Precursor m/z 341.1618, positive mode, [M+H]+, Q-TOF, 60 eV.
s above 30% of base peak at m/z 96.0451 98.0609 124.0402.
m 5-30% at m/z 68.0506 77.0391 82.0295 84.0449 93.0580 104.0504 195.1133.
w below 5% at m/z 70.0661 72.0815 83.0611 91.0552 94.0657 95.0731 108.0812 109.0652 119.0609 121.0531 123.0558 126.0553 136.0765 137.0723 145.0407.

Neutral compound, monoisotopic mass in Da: 340.1535
Ion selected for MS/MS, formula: C18H21N4O3+
Can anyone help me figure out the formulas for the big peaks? 195.1133 C10H15N2O2+, 124.0402 C6H6NO2+, 98.0609 C5H8NO+, 96.0451 C5H6NO+, 84.0449 C4H6NO+, 82.0295 C4H4NO+, 77.0391 C6H5+, 68.0506 C4H6N+
Fragment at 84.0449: C4H6NO+
Which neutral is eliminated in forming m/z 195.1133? C8H6N2O
Substructure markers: 77.0391 = phenyl
Top-ranked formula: C18H20N4O3
Q: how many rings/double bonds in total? 11
Substructure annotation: amide, benzene ring
Tentative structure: Cc1nc(C)c(C(=O)NC(c2nc(-c3ccccc3)no2)C(C)C)o1
